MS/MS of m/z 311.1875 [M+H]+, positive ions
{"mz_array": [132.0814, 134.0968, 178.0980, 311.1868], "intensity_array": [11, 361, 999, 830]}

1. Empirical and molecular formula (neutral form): C18H22N4O
2. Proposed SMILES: N(C(=O)N1CCc2ccccc2C1)c1cnc(C(C)(C)C)nc1
3. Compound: N-(2-tert-butylpyrimidin-5-yl)-1,2,3,4-tetrahydroisoquinoline-2-carboxamide
4. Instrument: Bruker timsTOF Pro 2
5. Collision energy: 20 eV
6. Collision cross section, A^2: 186.0
